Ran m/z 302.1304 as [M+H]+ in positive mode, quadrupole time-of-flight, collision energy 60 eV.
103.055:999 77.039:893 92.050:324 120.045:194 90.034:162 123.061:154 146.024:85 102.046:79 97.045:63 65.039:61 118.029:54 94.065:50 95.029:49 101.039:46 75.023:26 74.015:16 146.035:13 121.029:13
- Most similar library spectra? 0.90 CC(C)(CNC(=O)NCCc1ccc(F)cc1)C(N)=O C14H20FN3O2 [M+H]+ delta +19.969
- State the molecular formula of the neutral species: C16H16FN3O2
- Functional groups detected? amide, urea, benzene ring, aryl fluoride
- SMILES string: NC(=O)Nc1ccc(C(=O)NCCc2ccc(F)cc2)cc1
- Compound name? 4-(carbamoylamino)-N-[2-(4-fluorophenyl)ethyl]benzamide
